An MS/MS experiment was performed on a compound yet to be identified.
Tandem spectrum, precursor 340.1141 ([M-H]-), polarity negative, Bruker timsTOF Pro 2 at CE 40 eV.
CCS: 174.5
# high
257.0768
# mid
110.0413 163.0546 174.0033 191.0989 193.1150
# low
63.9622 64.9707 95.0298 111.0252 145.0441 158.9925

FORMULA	C15H20FN3O3S
SMILES	N(C1CCCN(C(=O)NCC=C)C1)S(=O)(=O)c1cccc(F)c1
NAME	3-(3-fluorobenzenesulfonamido)-N-(prop-2-en-1-yl)piperidine-1-carboxamide
